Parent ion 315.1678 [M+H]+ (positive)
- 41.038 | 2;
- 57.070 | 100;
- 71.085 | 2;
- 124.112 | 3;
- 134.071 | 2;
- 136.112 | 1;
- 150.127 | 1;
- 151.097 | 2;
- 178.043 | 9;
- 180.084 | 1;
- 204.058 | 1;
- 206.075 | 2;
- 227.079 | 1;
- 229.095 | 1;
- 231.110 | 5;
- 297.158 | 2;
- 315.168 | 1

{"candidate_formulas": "C16H21F3N2O (-0.2 ppm), C11H27N2O6P (-0.5 ppm), C10H23FN4O6 (+1.1 ppm), C11H27FN4OS2 (-1.6 ppm), C18H25ClF2 (-2.4 ppm); 16 CHNOPSFCl formulas within 5 ppm", "formula": "C16H21F3N2O", "rdbe": "6", "smiles": "CC(C)(C)C(=O)Nc1cc(C(F)(F)F)ccc1N1CCCC1", "instrument": "Orbitrap ID-X", "collision_energy": "NCE 45"}
